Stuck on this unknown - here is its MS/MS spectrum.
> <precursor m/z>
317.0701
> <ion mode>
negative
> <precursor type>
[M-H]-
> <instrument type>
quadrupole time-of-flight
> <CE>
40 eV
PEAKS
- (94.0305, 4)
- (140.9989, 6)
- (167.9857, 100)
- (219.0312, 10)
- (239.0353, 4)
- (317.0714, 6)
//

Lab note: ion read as [M-H]-, so M = 317.0701 + 1.0073 = 318.0774 Da.
Accurate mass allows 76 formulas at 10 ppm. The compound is C16H15ClN2O3 (+0.8 ppm, 10 rings plus double bonds).
Breaking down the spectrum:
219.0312 C11H8ClN2O-, loss of C5H6O2
167.9857 C7H3ClNO2-, loss of C9H11NO
94.0305 C5H4NO-, loss of C11H10ClNO2
Portions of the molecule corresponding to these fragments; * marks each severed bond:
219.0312 *Nc1ccc(Oc2ccncc2)c(Cl)c1
167.9857 *Oc1ccc(NC(*)=O)cc1Cl
94.0305 *Oc1ccncc1
ID: O=C(Nc1ccc(Oc2ccncc2)c(Cl)c1)C1CCCO1  FORMULA: C16H15ClN2O3
